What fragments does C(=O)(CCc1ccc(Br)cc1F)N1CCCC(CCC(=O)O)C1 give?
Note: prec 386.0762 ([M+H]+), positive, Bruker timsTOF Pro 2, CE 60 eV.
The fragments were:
peaks = [(96.081, 999, "C6H10N+"), (140.108, 405, "C8H14NO+"), (122.053, 176, "C8H7F+"), (186.956, 154, "C7H5BrF+"), (200.971, 48, "C8H7BrF+"), (112.112, 34, "C7H14N+"), (108.037, 24, "C7H5F+"), (80.050, 23, "C5H6N+"), (81.058, 20, "C5H7N+")]
